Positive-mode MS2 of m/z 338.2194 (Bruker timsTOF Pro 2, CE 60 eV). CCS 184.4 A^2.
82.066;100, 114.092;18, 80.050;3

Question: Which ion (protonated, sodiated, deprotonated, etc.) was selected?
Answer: [M+H]+
Question: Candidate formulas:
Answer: C13H28FN5O4 (-1.2 ppm), C16H27N5O3 (+2.2 ppm), C14H24FN9 (-5.2 ppm); 16 CHNOPSFCl formulas within 10 ppm
Question: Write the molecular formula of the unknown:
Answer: C16H27N5O3
Question: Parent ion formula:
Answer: C16H28N5O3+
Question: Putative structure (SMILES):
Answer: CCc1nc(CN2CCN(C(=O)C3CC(OC)CN3C)CC2)no1
